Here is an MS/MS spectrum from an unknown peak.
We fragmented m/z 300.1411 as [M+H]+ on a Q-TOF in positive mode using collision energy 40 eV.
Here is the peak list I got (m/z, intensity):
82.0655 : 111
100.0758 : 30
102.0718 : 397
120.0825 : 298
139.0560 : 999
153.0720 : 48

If [M+H]+ is correct, the neutral compound is 300.1411 - 1.0073 = 299.1338 Da.
Candidate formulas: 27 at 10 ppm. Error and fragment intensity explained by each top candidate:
C15H19F2NO3 +1.8 ppm, 100%
C12H20F3NO4 -2.1 ppm, 100%
C11H18FN7S +3.3 ppm, 100%
C18H18FNO2 +5.6 ppm, 100%
Coverage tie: C15H19F2NO3 and C12H20F3NO4. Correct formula C15H19F2NO3, mass error +1.8 ppm, RDBE 6.
Consistent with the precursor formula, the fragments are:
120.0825 C5H11FNO+, loss of C10H9FO2
102.0718 C5H9FN+, loss of C10H11FO3
82.0655 C5H8N+, loss of C10H12F2O3
Proposed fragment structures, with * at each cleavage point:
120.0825 *N1CC(F)CC1CO
102.0718 *CC1CC(F)CN1*
The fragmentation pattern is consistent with c1(F)cc(CCC(=O)N2CC(F)CC2CO)ccc1OC, formula C15H19F2NO3.
